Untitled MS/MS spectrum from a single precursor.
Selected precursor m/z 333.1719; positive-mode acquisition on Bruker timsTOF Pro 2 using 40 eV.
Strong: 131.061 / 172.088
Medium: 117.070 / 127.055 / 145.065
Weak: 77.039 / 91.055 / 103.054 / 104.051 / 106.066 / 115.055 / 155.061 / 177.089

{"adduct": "[M+H]+", "neutral_mass": "332.1637", "precursor_ion": "C20H21N4O+", "fragments": "172.088 C10H10N3+; 145.065 C10H9O+; 127.055 C10H7+; 117.070 C9H9+; 115.055 C9H7+; 77.039 C6H5+", "diagnostic_ions": "77.039 = phenyl", "formula": "C20H20N4O", "groups": "amide, benzene ring", "smiles": "Cc1nc(C(NC(=O)C2CC2c2ccccc2)c2ccccc2)n[nH]1"}
